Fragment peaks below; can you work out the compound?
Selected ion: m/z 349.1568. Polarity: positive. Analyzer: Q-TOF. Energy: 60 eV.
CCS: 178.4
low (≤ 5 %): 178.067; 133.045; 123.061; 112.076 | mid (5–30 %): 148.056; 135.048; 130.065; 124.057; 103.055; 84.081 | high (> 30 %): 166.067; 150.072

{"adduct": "[M+H]+", "formula": "C18H21FN2O4", "name": "1-[3-(6-fluoro-2-oxo-1,2,3,4-tetrahydroquinolin-1-yl)propanoyl]piperidine-3-carboxylic acid", "smiles": "O=C(O)C1CCCN(C(=O)CCN2C(=O)CCc3cc(F)ccc32)C1"}
